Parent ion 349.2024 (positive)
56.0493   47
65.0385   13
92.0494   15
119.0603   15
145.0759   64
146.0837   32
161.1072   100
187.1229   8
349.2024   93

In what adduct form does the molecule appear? [M+H]+
Mass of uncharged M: 348.1950
Which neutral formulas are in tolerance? C21H24N4O (+0.3 ppm), C11H22F2N10O (+1.5 ppm), C18H33FOS2 (-1.6 ppm); 19 CHNOPSFCl formulas within 5 ppm
What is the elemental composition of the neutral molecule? C21H24N4O
Unsaturation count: 12
Can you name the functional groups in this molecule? urea, benzene ring, imidazole
SMILES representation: Cc1ccc(NC(=O)N2CC(n3c(C(C)C)nc4ccccc43)C2)cc1
Instrument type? Orbitrap ID-X, MSn scans merged into one pseudo-MS2
CE: merged NCE 20/30/40/60
